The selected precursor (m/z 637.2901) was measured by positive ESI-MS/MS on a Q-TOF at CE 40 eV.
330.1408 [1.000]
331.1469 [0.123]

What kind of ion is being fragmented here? [2M+Na]+. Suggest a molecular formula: C13H20F3N3O2.
